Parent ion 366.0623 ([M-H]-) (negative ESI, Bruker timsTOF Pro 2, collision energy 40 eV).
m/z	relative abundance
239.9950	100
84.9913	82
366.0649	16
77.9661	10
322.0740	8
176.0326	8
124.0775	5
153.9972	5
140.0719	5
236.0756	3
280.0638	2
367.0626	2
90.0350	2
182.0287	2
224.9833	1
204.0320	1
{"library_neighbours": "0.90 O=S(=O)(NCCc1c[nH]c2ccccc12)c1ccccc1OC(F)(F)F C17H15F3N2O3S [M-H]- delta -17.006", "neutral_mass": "367.0701", "candidate_formulas": "C14H16F3NO5S (-1.5 ppm), C17H15F2NO4S (+1.6 ppm), C15H12F3N5OS (-5.1 ppm), C10H18ClF3N3O4P (+5.5 ppm), C14H11F2N5O5 (-8.8 ppm); 133 CHNOPSFCl formulas within 10 ppm", "formula": "C14H16F3NO5S", "fragments": "322.0740 C13H15F3NO3S-; 239.9950 C7H5F3NO3S-; 153.9972 C6H4NO2S-; 140.0719 C7H10NO2-; 84.9913 CF3O-; 77.9661 NO2S-", "neutral_losses": "CO2 (carbon dioxide) to 322.0740", "rdbe": "6", "smiles": "O=C(O)C1CCC(NS(=O)(=O)c2ccccc2OC(F)(F)F)CC1"}
